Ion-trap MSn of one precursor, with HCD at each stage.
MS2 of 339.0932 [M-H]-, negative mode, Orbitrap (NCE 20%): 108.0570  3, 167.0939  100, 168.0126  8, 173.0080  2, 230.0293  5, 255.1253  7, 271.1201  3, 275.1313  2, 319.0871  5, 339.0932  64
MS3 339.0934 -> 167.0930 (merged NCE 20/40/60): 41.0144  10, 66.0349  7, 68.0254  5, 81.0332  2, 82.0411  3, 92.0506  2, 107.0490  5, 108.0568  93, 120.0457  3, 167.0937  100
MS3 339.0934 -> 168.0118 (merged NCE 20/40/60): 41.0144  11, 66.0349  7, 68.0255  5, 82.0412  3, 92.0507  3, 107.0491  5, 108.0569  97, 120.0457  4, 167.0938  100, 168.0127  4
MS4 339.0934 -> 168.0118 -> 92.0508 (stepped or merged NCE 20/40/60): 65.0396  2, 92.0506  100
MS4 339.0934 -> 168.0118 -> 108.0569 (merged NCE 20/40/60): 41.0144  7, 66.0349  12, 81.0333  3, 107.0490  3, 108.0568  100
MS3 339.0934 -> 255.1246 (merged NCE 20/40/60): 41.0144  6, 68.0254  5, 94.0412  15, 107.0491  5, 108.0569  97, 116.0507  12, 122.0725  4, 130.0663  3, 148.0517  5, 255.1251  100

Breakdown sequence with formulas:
C14H16FN4O3S- -(C7H5FO2S)-> C7H11N4O-
C14H16FN4O3S- -(C7H10FN3O)-> C7H6NO2S-
{"formula": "C14H17FN4O3S", "smiles": "O=S(=O)(Cc1ccccc1F)NCC1CCC(c2ncn[nH]2)O1", "name": "1-(2-fluorophenyl)-N-{[(2R,5S)-5-(1H-1,2,4-triazol-5-yl)oxolan-2-yl]methyl}methanesulfonamide"}
